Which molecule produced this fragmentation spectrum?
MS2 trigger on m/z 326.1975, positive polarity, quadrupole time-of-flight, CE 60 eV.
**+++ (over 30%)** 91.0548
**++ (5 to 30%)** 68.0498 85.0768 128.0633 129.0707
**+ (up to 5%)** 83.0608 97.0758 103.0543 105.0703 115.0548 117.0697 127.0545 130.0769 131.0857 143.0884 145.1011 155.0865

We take [M+H]+, so the intact neutral weighs 326.1975 - 1.0073 = 325.1902 Da.
Against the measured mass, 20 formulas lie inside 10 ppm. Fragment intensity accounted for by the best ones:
C18H23N5O -0.1 ppm, 99%
C15H24FN5O2 -3.6 ppm, 98%
C16H28N3O2P -5.2 ppm, 97%
C17H28ClN3O -5.7 ppm, 86%
C18H28FNOS +8.2 ppm, 81%
Looks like C18H23N5O is the answer: fragments fit, -0.1 ppm, RDBE 10.
Fragment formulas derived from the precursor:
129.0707 C10H9+, loss of C8H15N5O
128.0633 C10H8+, loss of C8H16N5O
115.0548 C9H7+, loss of C9H17N5O
91.0548 C7H7+, loss of C11H17N5O; benzyl/tropylium
85.0768 C4H9N2+, loss of C14H15N3O
83.0608 C4H7N2+, loss of C14H17N3O
68.0498 C4H6N+, loss of C14H18N4O
The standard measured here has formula C18H23N5O and structure NC1CN(C(=O)CC2CC(c3ccccc3)C2)CC1n1ccnn1.
